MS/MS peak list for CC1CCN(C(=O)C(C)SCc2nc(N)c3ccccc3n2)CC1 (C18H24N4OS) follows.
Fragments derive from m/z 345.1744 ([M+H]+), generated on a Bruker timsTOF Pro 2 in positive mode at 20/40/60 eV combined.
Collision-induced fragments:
190.044	100	C9H8N3S+
345.175	68	C18H25N4OS+
129.046	34	C8H5N2+
160.088	24	C9H10N3+
159.080	15
218.075	14	C11H12N3S+
246.070	9	C12H12N3OS+
143.061	7	C9H7N2+
